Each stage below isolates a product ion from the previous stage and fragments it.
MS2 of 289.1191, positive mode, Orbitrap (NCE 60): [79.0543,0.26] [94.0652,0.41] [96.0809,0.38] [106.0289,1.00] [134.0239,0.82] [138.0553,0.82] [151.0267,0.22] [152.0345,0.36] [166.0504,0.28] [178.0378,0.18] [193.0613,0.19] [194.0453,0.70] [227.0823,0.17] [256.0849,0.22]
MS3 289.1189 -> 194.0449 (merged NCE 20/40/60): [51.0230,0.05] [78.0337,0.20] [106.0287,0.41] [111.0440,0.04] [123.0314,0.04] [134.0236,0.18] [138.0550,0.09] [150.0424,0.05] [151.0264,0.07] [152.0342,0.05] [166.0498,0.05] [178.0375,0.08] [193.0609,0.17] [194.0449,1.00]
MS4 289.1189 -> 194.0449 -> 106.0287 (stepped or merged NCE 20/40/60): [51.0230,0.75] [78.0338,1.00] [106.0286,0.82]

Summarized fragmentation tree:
C15H17N2O4+ -(C6H9N)-> C9H8NO4+ -(C3H4O3)-> C6H4NO+
1. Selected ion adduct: [M+H]+
2. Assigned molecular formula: C15H16N2O4
3. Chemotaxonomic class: Organoheterocyclic compounds > Benzodiazepines > 1,4-benzodiazepines
4. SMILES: CC=C1CC2C(=O)Nc3cc(O)c(OC)cc3C(=O)N2C1
5. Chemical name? Oxotomaymycin
6. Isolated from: Streptomyces achromogenes
